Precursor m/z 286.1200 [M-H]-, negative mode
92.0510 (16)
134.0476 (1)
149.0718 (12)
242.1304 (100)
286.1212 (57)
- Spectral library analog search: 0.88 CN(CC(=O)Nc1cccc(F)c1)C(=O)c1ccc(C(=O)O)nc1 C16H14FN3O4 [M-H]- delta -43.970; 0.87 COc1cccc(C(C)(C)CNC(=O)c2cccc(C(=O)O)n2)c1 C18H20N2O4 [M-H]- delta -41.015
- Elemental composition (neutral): C15H17N3O3
- For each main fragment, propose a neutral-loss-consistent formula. 242.1304 C14H16N3O-; 149.0718 C8H9N2O-; 92.0510 C6H6N-
- Unsaturation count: 9
- Structural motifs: carboxylic acid; amide; benzene ring; pyrazole
- Translate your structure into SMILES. Cc1nn(C)c(C)c1CC(=O)Nc1ccc(C(=O)O)cc1
- MS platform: Bruker timsTOF Pro 2
- Energy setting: 20/40/60 eV combined
- CCS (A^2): 167.7
